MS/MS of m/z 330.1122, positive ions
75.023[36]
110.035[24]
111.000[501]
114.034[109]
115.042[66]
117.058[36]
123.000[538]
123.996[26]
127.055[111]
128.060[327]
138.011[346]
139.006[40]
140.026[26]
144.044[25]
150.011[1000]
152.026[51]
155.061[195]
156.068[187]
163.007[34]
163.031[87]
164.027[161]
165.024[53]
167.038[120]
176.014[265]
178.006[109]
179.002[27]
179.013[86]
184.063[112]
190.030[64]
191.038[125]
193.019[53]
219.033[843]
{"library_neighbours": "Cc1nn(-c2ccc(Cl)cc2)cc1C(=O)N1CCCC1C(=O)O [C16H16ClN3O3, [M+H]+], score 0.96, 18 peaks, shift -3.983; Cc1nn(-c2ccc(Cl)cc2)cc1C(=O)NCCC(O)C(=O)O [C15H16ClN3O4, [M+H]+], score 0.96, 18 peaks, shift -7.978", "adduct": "[M+H]+", "formula": "C16H16ClN5O", "fragments": "219.033 C11H8ClN2O+, 191.038 C10H8ClN2+, 156.068 C10H8N2+, 155.061 C10H7N2+, 111.000 C6H4Cl+, 75.023 C6H3+", "groups": "amide, benzene ring, pyrazole, aryl chloride", "smiles": "CCn1cc(NC(=O)c2cn(-c3ccc(Cl)cc3)nc2C)cn1", "instrument": "Bruker timsTOF Pro 2", "collision_energy": "60 eV", "ccs": "189.8"}
